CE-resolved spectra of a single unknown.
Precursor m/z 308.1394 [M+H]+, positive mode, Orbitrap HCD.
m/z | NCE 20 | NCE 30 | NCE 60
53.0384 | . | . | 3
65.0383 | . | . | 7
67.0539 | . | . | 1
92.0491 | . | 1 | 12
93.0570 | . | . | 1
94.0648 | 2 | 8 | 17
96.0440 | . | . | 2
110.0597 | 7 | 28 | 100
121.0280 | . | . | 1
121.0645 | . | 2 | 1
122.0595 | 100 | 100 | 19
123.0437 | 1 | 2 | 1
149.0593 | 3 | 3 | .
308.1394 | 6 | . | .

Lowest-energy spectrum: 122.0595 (C7H8NO+) on top. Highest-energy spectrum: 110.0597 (C6H8NO+) on top.
FRAGMENTS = 122.0595 C7H8NO+, 110.0597 C6H8NO+, 94.0648 C6H8N+, 92.0491 C6H6N+
FORMULA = C18H17N3O2
SMILES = C(c1cccnc1OC)N(C)C(=O)c1nccc2ccccc12
NAME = N-[(2-METHOXYPYRIDIN-3-YL)METHYL]-N-METHYLISOQUINOLINE-1-CARBOXAMIDE
